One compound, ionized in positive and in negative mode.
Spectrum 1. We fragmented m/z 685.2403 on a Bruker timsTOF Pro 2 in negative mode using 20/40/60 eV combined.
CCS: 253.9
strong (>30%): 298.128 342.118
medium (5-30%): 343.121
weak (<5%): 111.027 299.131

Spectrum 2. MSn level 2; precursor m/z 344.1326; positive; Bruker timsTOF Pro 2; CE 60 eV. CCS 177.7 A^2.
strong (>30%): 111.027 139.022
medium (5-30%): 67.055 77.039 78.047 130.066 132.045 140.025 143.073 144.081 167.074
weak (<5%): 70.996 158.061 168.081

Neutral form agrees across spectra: 343.1238 from 685.2403 as [2M-H]-; 343.1253 from 344.1326 as [M+H]+.
FORMULA: C19H21NO3S
FRAGMENTS: from the [M+H]+ precursor, 139.022 C7H7OS+; 132.045 C8H6NO+; 111.027 C6H7S+; 78.047 C6H6+; 77.039 C6H5+
SMILES: Cc1cc(C(=O)N2CC(CCC(=O)O)Cc3ccccc32)c(C)s1
